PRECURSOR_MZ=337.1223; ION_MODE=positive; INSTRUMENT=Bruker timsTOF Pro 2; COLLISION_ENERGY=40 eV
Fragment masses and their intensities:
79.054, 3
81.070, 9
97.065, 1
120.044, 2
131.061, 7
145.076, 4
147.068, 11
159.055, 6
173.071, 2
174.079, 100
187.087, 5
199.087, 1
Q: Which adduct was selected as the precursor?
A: [M+H]+
Q: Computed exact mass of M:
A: 336.1144
Q: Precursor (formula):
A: C16H21N2O4S+
Q: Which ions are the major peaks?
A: 174.079 C10H10N2O+, 131.061 C8H7N2+, 81.070 C6H9+
Q: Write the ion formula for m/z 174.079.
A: C10H10N2O+
Q: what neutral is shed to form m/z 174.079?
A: C6H11O3S
Q: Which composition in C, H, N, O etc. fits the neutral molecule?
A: C16H20N2O4S
Q: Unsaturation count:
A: 8
Q: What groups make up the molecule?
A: aniline nitrogen, sulfonamide, benzene ring
Q: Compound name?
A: N-[3-(5-methyl-1,3-oxazol-2-yl)phenyl]-1-(oxan-2-yl)methanesulfonamide
Q: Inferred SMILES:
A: N(c1cccc(-c2ncc(C)o2)c1)S(=O)(=O)CC1CCCCO1
